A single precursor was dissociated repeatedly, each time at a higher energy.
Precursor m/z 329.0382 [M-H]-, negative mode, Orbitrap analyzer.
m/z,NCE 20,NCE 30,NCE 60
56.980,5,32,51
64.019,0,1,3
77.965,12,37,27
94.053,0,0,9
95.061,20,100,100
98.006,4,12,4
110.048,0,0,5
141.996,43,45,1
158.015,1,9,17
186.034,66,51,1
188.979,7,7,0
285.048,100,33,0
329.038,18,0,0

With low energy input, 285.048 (C10H13N4O2S2-) is the prominent product ion; with high energy input, 95.061 (C5H7N2-) is.
1. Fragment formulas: 285.048 C10H13N4O2S2-, 186.034 C6H8N3O2S-, 141.996 C5H4NO2S-, 98.006 C4H4NS-, 95.061 C5H7N2-, 77.965 NO2S-
2. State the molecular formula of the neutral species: C11H14N4O4S2
3. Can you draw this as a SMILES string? Cc1[nH]nc(C)c1S(=O)(=O)NCCc1nc(C(=O)O)cs1
